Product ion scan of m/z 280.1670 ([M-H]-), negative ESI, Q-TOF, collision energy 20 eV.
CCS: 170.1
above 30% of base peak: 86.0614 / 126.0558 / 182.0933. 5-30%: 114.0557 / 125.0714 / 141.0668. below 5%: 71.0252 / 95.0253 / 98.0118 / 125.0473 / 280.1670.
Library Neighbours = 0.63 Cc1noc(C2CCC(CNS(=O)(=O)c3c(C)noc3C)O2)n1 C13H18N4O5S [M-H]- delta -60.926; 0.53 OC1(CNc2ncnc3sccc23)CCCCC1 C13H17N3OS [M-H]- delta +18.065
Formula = C14H23N3O3
Fragments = 182.0933 C8H12N3O2-, 126.0558 C6H8NO2-, 86.0614 C4H8NO-
Smiles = CCC(C(=O)NCc1nc(C)no1)C1(O)CCCCC1
